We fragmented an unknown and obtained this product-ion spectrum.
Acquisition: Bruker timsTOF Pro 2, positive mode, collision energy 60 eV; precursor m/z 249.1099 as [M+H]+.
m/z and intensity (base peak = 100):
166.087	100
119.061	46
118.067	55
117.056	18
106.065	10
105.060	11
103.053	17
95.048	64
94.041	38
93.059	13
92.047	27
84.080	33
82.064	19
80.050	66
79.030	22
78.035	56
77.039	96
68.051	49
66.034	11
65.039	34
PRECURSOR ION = C10H13N6O2+
FORMULA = C10H12N6O2
GROUPS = carboxylic acid; aniline nitrogen; piperidine
SMILES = O=C(O)C1CCCN(c2ccc3nnnn3n2)C1
